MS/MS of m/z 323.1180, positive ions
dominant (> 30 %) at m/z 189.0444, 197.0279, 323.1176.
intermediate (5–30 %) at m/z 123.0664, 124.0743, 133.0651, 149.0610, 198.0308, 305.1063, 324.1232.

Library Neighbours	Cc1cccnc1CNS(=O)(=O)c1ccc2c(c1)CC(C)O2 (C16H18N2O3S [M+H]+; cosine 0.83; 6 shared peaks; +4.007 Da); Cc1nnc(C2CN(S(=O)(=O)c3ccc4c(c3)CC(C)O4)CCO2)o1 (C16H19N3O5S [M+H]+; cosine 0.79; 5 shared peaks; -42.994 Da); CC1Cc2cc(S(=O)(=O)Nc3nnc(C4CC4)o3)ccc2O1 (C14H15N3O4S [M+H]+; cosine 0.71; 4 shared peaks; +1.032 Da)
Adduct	[M+H]+
Candidate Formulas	C14H18N4O3S (+2.4 ppm), C12H23N2O4PS (-2.8 ppm), C15H11FN8 (+5.1 ppm); 62 CHNOPSFCl formulas within 10 ppm
Formula	C14H18N4O3S
Precursor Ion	C14H19N4O3S+
Fragments	305.1063 C14H17N4O2S+; 197.0279 C9H9O3S+; 133.0651 C9H9O+
Neutral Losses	H2O (water) to 305.1063
Smiles	CC1Cc2cc(S(=O)(=O)NCCc3ncnn3C)ccc2O1
Instrument	Bruker timsTOF Pro 2
Collision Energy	20 eV
Ccs	177.5
